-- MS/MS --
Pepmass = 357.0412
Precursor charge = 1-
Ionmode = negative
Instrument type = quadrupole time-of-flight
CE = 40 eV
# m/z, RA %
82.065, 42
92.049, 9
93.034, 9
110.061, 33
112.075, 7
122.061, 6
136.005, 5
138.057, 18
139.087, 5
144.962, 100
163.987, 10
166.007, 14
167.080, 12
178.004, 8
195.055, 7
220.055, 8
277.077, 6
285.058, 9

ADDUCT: [M-H]-
FORMULA: C15H16Cl2N2O4
SMILES: CNC(=O)C1CCC(C(=O)O)N(C(=O)c2ccc(Cl)cc2Cl)C1
